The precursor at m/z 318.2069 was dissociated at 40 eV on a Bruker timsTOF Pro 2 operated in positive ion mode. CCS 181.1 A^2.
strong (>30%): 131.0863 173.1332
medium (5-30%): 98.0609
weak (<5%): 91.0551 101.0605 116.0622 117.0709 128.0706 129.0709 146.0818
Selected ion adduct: [M+H]+
So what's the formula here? C19H27NO3
Major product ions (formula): 173.1332 C13H17+; 131.0863 C10H11+; 98.0609 C5H8NO+
Molecular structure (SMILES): CC(C)c1ccc2c(c1)C(NC(=O)C1(O)CCOCC1)CCC2
